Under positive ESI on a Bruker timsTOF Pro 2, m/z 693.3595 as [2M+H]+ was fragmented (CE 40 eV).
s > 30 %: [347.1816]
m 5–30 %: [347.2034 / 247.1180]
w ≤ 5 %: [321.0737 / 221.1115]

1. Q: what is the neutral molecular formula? C16H22N6O3
2. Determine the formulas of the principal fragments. 347.1816 C16H23N6O3+
3. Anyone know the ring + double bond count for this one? 9
4. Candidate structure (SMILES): CN1CCN(C2CCN(c3c(C#N)c(=O)n(C)c(=O)n3C)CC2)C1=O
